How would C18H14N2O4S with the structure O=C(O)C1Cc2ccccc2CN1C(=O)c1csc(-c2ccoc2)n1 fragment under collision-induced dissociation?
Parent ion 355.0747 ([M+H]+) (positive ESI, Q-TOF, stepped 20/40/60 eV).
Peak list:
(355.075, 17) C18H15N2O4S+ | (309.070, 46) C17H13N2O2S+ | (179.993, 6) | (177.996, 100) C8H4NO2S+ | (150.001, 23) C7H4NOS+ | (132.081, 26) C9H10N+ | (130.065, 11) C9H8N+ | (106.029, 17)
CCS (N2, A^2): 179.8
